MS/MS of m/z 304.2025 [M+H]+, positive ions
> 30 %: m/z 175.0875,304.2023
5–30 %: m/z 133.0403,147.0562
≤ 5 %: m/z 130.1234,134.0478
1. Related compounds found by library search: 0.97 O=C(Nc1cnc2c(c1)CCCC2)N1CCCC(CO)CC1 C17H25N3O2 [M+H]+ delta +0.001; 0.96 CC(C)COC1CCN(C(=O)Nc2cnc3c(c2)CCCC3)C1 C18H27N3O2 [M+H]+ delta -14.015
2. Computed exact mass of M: 303.1947
3. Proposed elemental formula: C17H25N3O2
4. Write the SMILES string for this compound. CCC1(C)CN(C(=O)Nc2cnc3c(c2)CCCC3)CCO1
5. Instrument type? Bruker timsTOF Pro 2
6. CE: 20/40/60 eV combined
7. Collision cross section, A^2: 181.6
